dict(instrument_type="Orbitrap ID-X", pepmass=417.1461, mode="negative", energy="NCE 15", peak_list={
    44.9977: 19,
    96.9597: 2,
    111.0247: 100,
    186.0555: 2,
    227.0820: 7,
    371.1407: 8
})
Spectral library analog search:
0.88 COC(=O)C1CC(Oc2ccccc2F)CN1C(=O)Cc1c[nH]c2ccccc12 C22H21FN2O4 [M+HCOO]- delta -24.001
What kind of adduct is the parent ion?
[M+HCOO]-
Which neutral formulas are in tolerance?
C20H21FN2O4 (-1.7 ppm), C16H30Cl2O5 (+2.3 ppm), C13H27ClFN4O3P (-3.9 ppm); 51 CHNOPSFCl formulas within 5 ppm
State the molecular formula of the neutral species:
C20H21FN2O4
Which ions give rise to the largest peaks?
371.1407 C20H20FN2O4-, 111.0247 C6H4FO-, 44.9977 CHO2-
Losses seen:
CH2O2 (formic acid from the adduct) to 371.1407
Groups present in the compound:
ester; methoxy; urea; benzene ring; pyrrolidine; aryl fluoride
Give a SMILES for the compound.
COC(=O)C1CC(Oc2ccccc2F)CN1C(=O)Nc1cccc(C)c1
